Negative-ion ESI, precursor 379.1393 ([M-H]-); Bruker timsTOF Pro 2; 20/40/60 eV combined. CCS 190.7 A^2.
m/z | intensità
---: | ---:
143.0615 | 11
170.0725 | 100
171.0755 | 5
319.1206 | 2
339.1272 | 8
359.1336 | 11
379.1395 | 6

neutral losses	FH (hydrogen fluoride) to 359.1336
formula	C18H19F3N4O2
name	1-(2-phenylpyrimidin-5-yl)-3-[1,1,1-trifluoro-3-(oxolan-2-yl)propan-2-yl]urea
smiles	O=C(Nc1cnc(-c2ccccc2)nc1)NC(CC1CCCO1)C(F)(F)F
